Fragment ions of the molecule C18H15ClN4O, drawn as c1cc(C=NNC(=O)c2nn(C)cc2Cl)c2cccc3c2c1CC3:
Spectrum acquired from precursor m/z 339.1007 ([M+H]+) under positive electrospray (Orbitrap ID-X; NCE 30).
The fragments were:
- tall (> 30 %): 143.0006 [C5H4ClN2O+]	160.0272 [C5H7ClN3O+]	180.0809 [C13H10N+]
- medium (5–30 %): 185.0225 [C6H6ClN4O+]	339.1013 [C18H16ClN4O+]
- short (≤ 5 %): 153.0699 [C12H9+]	181.0765 [C12H9N2+]
